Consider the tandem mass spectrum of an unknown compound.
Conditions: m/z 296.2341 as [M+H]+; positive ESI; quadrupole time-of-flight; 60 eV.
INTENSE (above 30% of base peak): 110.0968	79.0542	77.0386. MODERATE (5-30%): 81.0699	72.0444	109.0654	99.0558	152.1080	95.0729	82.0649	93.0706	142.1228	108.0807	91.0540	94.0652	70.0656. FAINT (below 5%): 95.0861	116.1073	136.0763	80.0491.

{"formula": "C16H29N3O2", "smiles": "C(CN1CCOC(C)(C)C1)NC(=O)C1NCC12CCCC2"}
